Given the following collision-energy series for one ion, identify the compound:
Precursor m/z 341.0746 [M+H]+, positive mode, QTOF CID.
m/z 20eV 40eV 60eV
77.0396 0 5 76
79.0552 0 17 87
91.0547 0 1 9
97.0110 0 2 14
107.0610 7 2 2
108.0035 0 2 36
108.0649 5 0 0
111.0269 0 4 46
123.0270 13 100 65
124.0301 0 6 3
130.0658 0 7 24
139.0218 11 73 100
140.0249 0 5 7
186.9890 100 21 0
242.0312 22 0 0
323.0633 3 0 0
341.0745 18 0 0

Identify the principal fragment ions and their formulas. 242.0312 C10H12NO2S2+, 186.9890 C7H7O2S2+, 123.0270 C7H7S+, 111.0269 C6H7S+, 108.0035 C6H4S+, 97.0110 C5H5S+, 79.0552 C6H7+, 77.0396 C6H5+. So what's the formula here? C13H16N4O3S2. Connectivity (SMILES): CSc1ccc(S(=O)(=O)N2CC(n3cc(CO)nn3)C2)cc1.
